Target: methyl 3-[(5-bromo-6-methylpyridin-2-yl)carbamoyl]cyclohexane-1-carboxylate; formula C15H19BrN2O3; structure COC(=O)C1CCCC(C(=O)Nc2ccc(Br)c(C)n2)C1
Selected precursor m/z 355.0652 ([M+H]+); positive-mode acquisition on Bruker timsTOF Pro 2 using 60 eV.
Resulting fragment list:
77.0389	5	C6H5+
79.0545	28	C6H7+
81.0702	100	C6H9+
91.0420	5	C6H5N+
108.0689	9	C6H8N2+
142.9498	12
169.9607	20	C6H5BrN+
186.9874	27	C6H8BrN2+
